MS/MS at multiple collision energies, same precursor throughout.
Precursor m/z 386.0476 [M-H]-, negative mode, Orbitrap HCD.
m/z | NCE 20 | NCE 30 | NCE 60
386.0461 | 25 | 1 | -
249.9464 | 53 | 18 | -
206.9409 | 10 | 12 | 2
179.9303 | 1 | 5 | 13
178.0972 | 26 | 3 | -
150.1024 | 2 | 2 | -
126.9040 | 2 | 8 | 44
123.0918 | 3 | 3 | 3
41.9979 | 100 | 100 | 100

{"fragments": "249.9464 C5H5IN3O-; 206.9409 C4H4IN2-; 178.0972 C9H12N3O-; 126.9040 I-; 41.9979 CNO-", "formula": "C13H18IN5O", "smiles": "C(=O)(NCc1cc(C(C)(C)C)n[nH]1)c1c(I)cnn1C"}
